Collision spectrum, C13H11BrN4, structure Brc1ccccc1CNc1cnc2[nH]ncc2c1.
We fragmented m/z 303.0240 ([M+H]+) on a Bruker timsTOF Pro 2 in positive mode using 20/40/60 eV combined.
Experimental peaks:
# major [30-100%]
107.0483, 134.0593 [C6H6N4+], 168.9654 [C7H6Br+], 303.0243 [C13H12BrN4+]
# moderate [5-30%]
80.0369, 89.0387 [C7H5+], 90.0468 [C7H6+], 223.0984 [C13H11N4+]
# minor [0-5%]
105.0450, 133.0517 [C6H5N4+], 222.0897 [C13H10N4+]
